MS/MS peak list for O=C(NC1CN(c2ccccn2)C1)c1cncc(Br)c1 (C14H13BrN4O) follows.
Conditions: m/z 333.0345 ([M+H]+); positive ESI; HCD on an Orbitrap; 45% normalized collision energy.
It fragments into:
Mass	Abund	assignment
333.0344	0.05	C14H14BrN4O+
315.0239	0.05	C14H12BrN4+
238.9813	0.02	C9H8BrN2O+
183.9391	0.16	C6H3BrNO+
182.9551	0.02	C6H4BrN2+
173.9548	0.02
155.9441	0.04	C5H3BrN+
151.0863	0.03
134.0598	0.03
133.0758	1.00	C8H9N2+
132.0681	0.03	C8H8N2+
107.0602	0.42	C6H7N2+
96.0442	0.08
95.0602	0.06	C5H7N2+
